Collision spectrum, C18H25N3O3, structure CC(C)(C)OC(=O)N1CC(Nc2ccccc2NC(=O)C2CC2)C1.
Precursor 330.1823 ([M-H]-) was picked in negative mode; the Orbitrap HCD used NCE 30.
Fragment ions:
(256.1080, 1.00) C14H14N3O2-,(41.9980, 0.41) CNO-,(201.0659, 0.25) C11H9N2O2-,(238.0976, 0.15) C14H12N3O-,(188.0819, 0.14) C10H10N3O-,(73.0652, 0.11) C4H9O-,(230.1288, 0.10) C13H16N3O-,(57.0340, 0.07) C3H5O-,(181.0762, 0.07) C12H9N2-,(117.0452, 0.07) C7H5N2-,(180.0684, 0.06),(157.0761, 0.04) C10H9N2-,(229.1209, 0.04) C13H15N3O-,(133.0402, 0.04) C7H5N2O-,(97.0401, 0.03) C4H5N2O-,(175.0867, 0.03) C10H11N2O-
